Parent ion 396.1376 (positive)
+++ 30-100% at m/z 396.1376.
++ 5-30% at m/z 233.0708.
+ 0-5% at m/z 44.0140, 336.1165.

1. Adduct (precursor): [M+H]+
2. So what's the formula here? C21H21N3O3S
3. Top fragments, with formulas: 233.0708 C15H9N2O+
4. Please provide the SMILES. COC(=O)C(CCSC)NC(=O)c1cc(-c2ccccn2)nc2ccccc12
5. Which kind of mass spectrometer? Orbitrap ID-X
6. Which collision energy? 20% (normalized)
